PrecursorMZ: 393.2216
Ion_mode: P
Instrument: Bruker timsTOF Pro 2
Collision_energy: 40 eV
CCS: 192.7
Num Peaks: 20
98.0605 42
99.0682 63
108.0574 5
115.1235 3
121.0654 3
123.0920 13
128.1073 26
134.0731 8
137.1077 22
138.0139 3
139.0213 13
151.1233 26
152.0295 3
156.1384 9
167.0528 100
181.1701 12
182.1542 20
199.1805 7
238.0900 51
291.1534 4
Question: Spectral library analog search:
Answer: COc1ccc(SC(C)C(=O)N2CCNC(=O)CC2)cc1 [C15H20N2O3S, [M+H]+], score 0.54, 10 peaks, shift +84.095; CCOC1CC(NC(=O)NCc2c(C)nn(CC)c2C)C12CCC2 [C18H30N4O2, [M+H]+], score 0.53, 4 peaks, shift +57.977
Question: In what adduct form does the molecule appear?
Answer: [M+H]+
Question: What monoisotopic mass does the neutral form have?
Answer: 392.2134
Question: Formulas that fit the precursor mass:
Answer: C21H30ClFN4 (+0.1 ppm), C21H32N2O3S (+2.4 ppm), C22H25FN6 (+4.7 ppm); 60 CHNOPSFCl formulas within 10 ppm
Question: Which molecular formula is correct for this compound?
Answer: C21H32N2O3S
Question: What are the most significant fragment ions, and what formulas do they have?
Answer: 238.0900 C12H16NO2S+, 167.0528 C9H11OS+, 99.0682 C5H9NO+
Question: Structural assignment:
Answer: COc1ccc(SC(C)C(=O)N2CCN(C(=O)C(C)(C)C)CC2(C)C)cc1
Question: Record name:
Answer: 1-(4-{2-[(4-methoxyphenyl)sulfanyl]propanoyl}-3,3-dimethylpiperazin-1-yl)-2,2-dimethylpropan-1-one
